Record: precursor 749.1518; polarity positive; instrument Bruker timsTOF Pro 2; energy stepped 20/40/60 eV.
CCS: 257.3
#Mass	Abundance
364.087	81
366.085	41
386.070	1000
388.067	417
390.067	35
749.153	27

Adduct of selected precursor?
[2M+Na]+
Neutral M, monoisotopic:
363.0808
Assigned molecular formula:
C17H18ClN3O2S
What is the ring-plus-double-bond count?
10
